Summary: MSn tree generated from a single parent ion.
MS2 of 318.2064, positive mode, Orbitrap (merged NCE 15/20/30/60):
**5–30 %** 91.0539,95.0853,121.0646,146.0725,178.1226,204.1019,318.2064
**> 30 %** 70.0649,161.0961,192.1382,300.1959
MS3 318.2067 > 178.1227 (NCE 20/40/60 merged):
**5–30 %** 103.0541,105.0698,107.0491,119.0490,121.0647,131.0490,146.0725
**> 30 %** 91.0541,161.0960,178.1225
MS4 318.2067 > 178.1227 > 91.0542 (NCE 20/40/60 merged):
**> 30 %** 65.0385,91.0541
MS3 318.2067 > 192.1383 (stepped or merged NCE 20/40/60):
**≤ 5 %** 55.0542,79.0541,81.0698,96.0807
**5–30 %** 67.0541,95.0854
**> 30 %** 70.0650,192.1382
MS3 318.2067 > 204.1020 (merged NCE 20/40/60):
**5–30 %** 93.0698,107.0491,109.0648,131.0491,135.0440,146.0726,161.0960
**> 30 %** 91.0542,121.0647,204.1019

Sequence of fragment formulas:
C19H28NO3+ -(C8H12O2)-> C11H16NO+ -(C4H9NO)-> C7H7+
C19H28NO3+ -(C7H10O2)-> C12H18NO+
C19H28NO3+ -(C7H14O)-> C12H14NO2+
Question: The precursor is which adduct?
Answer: [M+H]+
Question: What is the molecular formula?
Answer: C19H27NO3
Question: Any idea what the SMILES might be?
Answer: COc1ccccc1C1CCCN1C(=O)CC1(O)CCCCC1
